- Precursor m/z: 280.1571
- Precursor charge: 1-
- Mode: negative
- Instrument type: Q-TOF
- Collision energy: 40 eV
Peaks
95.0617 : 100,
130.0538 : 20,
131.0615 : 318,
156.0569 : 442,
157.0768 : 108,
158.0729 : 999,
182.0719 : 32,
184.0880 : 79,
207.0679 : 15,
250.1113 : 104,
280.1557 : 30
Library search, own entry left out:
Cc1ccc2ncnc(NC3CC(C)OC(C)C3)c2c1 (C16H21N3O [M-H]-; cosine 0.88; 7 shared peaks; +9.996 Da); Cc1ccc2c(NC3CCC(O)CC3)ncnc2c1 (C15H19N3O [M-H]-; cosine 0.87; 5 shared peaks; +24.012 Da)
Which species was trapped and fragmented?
[M-H]-
What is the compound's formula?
C16H19N5
Peak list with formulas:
158.0729 C9H8N3-, 156.0569 C9H6N3-, 131.0615 C8H7N2-
Count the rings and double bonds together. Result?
10
Predicted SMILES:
Cc1ccc2ncnc(NC(C)c3cn(C)nc3C)c2c1
